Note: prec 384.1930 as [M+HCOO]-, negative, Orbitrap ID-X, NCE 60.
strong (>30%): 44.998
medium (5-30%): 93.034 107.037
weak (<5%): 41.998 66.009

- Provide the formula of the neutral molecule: C20H25N3O2
- Write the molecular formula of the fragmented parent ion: C21H26N3O4-
- Which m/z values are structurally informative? 41.998 = cyanate
- What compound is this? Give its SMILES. COc1ccccc1NC(=O)NCCc1ccc2c(c1)CCCN2C
